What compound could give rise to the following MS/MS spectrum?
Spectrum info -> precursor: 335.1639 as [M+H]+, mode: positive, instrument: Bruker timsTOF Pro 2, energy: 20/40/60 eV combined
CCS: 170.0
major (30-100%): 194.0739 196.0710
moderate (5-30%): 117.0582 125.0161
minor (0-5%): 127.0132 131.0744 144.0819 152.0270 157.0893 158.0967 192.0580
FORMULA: C17H23ClN4O
SMILES: O=C1NCC2CN(Cc3c(Cl)cccc3N3CCCC3)CCN12
